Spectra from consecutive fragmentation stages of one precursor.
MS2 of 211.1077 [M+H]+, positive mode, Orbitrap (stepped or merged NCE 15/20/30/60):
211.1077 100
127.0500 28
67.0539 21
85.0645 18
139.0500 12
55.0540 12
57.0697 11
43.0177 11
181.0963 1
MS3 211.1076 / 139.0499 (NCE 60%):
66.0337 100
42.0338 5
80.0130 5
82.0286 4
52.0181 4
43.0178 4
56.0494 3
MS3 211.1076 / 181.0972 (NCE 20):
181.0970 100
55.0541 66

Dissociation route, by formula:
C10H15N2O3+, minus C4H8O gives C6H7N2O2+
C10H15N2O3+, minus CH2O gives C9H13N2O2+
Formula: C10H14N2O3
Smiles: Cc1nn(C2CCOCC2)cc1C(=O)O
